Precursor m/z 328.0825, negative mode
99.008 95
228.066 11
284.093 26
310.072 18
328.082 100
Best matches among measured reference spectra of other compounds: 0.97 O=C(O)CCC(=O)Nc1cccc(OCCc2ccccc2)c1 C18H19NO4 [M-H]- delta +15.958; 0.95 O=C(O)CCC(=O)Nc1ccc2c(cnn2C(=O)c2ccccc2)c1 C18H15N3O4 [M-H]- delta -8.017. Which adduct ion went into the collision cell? [M-H]-. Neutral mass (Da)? 329.0899. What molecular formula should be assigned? C17H15NO6. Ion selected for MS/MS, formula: C17H14NO6-. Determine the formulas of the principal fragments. 310.072 C17H12NO5-, 284.093 C16H14NO4-, 228.066 C13H10NO3-, 99.008 C4H3O3-. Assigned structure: O=C(O)CCC(=O)Nc1ccc(Oc2ccc3c(c2)OCO3)cc1. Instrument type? Orbitrap ID-X. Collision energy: NCE 20.
